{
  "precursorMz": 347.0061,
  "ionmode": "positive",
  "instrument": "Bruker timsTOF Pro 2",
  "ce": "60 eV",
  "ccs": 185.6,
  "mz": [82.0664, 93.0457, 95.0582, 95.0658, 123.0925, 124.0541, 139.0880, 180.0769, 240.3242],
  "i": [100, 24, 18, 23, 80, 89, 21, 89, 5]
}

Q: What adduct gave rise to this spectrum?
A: [M+H]+
Q: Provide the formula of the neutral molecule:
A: C12H15BrN2O3S
Q: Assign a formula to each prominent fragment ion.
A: 93.0457 C5H5N2+; 82.0664 C5H8N+
Q: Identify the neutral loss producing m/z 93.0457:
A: C7H11BrO3S
Q: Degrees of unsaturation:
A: 6
Q: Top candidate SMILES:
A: CS(=O)(=O)c1ccc(Br)c(C(=O)N2CCC(N)C2)c1
